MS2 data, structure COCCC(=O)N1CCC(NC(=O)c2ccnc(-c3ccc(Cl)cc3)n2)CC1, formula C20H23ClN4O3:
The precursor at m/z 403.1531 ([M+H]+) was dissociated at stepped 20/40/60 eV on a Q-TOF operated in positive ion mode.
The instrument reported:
| m/z | rel. int. |
|---|---|
| 84.0821 | 15 |
| 189.0224 | 30 |
| 234.0439 | 8 |
| 246.0439 | 4 |
| 300.0911 | 12 |
| 317.1173 | 49 |
| 371.1281 | 21 |
| 403.1548 | 100 |
CCS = 203.7
